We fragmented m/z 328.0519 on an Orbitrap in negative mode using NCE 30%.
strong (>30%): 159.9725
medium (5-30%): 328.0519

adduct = [M-H]-
formula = C15H17Cl2NO3
precursor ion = C15H16Cl2NO3-
smiles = C1C(C)OC(=O)C1CC(C)C(=O)Nc1cc(Cl)ccc1Cl
name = N-(2,5-dichlorophenyl)-2-methyl-3-(5-methyl-2-oxotetrahydro-3-furanyl)propanamide
